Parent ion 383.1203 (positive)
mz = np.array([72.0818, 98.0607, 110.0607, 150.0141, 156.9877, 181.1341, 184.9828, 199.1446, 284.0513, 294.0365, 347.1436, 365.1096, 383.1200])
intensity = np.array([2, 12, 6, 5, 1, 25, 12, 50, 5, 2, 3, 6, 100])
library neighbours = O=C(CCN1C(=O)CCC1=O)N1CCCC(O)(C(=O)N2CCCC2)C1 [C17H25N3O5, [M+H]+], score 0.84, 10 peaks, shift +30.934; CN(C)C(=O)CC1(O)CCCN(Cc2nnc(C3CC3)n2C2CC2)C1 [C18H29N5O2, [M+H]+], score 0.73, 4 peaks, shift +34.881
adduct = [M+H]+
formula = C18H23ClN2O3S
groups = amide; alcohol; piperidine; pyrrolidine; thiophene; aryl chloride
smiles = O=C(C1CC1c1ccc(Cl)s1)N1CCCC(O)(C(=O)N2CCCC2)C1
instrument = Bruker timsTOF Pro 2
collision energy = 20 eV
ccs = 193.3
